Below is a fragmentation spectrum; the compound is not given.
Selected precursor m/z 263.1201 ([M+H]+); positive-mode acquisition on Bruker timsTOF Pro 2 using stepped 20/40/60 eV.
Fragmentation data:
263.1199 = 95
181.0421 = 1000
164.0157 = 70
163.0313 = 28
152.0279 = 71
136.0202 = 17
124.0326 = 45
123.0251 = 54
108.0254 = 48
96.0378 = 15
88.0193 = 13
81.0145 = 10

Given [M+H]+, one obtains M = 263.1201 - 1.0073 = 262.1128 Da.
Formula: C14H15FN2O2, +4.1 ppm, RDBE 8 (one of 18 candidates at 10 ppm).
Going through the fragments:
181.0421 C8H6FN2O2+, loss of C6H10
164.0157 C8H3FNO2+, loss of C6H13N
Observed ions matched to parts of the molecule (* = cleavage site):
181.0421 *n1ncc2c(O)ccc(F)c2c1=O
Compound: O=c1c2c(F)ccc(O)c2cnn1C1CCCCC1; Formula: C14H15FN2O2
